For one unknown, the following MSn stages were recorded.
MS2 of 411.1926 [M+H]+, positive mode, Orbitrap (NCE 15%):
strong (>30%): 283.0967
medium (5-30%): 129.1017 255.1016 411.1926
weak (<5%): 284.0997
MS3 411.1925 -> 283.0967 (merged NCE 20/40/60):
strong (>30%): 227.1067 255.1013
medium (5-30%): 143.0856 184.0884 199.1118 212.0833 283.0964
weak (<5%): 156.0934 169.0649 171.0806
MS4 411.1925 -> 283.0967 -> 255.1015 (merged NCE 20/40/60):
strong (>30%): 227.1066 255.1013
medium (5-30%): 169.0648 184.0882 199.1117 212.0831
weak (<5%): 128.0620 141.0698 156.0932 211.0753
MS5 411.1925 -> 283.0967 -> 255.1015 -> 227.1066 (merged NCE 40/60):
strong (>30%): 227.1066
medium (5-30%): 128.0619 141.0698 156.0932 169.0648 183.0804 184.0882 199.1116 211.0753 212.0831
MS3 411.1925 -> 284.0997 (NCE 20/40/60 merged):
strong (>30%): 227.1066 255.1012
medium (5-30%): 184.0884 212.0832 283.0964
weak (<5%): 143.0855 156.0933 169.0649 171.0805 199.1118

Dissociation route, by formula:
C23H27N2O5+ -(C6H12N2O)-> C17H15O4+ -(CO)-> C16H15O3+ -(CO)-> C15H15O2+
Formula: C23H26N2O5
Class: Furanocoumarins
Name: 1-[(2,3,5,9-tetramethyl-7-oxo-7H-furo[3,2-g]chromen-6-yl)acetyl]piperidine-4-carboxamide
Smiles: Cc1oc2c(C)c3oc(=O)c(CC(=O)N4CCC(C(N)=O)CC4)c(C)c3cc2c1C
